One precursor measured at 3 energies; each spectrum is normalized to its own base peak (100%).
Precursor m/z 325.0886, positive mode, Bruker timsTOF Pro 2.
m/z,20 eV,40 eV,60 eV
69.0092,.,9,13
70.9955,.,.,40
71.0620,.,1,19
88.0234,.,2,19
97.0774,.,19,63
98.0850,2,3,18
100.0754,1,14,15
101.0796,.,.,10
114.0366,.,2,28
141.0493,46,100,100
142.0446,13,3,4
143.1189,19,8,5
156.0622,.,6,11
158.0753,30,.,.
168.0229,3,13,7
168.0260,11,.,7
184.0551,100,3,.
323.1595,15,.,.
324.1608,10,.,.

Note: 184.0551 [C7H10N3OS+] is the top peak at low CE, replaced by 141.0493 [C6H9N2S+] once the energy is high.
Q: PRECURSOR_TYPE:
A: [M+H]+
Q: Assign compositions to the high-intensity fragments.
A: 184.0551 C7H10N3OS+; 168.0229 C6H6N3OS+; 158.0753 C6H12N3S+; 142.0446 C5H8N3S+; 141.0493 C6H9N2S+; 69.0092 C2HN2O+
Q: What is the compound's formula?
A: C12H16N6OS2
Q: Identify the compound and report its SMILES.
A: CN(C)c1nc(CNC(=O)Nc2nnc(C3CC3)s2)cs1
Q: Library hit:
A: 1-(5-cyclopropyl-1,3,4-thiadiazol-2-yl)-3-{[2-(dimethylamino)-1,3-thiazol-4-yl]methyl}urea
